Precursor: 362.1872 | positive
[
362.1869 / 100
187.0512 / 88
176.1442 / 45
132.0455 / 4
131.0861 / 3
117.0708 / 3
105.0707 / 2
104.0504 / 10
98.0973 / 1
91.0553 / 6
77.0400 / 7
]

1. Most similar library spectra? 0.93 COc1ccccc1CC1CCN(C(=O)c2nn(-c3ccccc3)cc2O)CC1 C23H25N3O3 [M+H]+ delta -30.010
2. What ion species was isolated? [M+H]+
3. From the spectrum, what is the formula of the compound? C22H23N3O2
4. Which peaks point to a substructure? 91.0553 = benzyl/tropylium; 77.0400 = phenyl
5. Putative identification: 1-phenyl-3-(4-phenylazepane-1-carbonyl)-1H-pyrazol-4-ol
6. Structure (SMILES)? O=C(c1nn(-c2ccccc2)cc1O)N1CCCC(c2ccccc2)CC1
7. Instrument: Bruker timsTOF Pro 2
8. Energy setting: 20/40/60 eV combined
9. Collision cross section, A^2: 189.0
